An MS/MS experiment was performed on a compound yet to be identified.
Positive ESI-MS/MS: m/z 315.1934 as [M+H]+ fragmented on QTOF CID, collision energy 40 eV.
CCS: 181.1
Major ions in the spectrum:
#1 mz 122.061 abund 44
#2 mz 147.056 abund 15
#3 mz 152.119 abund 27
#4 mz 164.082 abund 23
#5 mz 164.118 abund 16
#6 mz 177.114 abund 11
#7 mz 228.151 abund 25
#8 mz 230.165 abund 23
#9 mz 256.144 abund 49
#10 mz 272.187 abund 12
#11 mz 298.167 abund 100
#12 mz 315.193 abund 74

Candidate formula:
C16H22N6O
Structure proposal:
CCc1cc(N2CCC(c3cc(O)nc(N)n3)C2)nc(CC)n1
